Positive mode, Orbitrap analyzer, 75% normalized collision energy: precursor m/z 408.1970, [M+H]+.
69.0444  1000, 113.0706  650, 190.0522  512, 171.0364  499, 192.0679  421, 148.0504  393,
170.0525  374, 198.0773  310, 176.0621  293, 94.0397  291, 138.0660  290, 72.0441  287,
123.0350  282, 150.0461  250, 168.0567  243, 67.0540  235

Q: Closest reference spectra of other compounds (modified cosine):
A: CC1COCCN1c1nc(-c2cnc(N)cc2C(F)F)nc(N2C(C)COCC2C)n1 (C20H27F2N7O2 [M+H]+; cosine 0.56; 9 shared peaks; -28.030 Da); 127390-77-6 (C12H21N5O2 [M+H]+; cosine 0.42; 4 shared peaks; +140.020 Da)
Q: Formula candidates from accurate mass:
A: C19H34ClNO4S (0.0 ppm), C22H31Cl2N3 (+0.5 ppm), C20H29F4NOS (-2.1 ppm), C18H23F2N7O2 (+3.9 ppm), C15H33ClF2N3O3P (-4.6 ppm); 47 CHNOPSFCl formulas within 5 ppm
Q: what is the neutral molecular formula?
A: C18H23F2N7O2
Q: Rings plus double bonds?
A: 10
Q: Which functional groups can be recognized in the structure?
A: pyridine, morpholine
Q: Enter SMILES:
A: CC1COCCN1c1nc(-c2cnc(N)cc2C(F)F)nc(N2CCOCC2)n1
